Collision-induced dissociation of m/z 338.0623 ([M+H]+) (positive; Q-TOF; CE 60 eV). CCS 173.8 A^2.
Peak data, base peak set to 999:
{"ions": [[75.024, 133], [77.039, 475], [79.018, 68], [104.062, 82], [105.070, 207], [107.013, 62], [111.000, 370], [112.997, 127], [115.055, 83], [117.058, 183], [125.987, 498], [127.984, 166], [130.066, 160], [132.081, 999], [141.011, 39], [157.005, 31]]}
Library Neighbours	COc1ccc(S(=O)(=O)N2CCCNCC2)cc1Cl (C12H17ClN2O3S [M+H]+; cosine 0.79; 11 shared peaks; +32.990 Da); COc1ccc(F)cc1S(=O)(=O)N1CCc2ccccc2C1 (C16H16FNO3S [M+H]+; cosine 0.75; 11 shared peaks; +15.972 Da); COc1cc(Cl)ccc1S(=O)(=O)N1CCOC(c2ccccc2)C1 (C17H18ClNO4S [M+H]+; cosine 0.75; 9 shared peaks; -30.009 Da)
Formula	C16H16ClNO3S
Smiles	COc1cc(S(=O)(=O)N2CCc3ccccc3C2)ccc1Cl
Name	2-(4-chloro-3-methoxybenzenesulfonyl)-1,2,3,4-tetrahydroisoquinoline
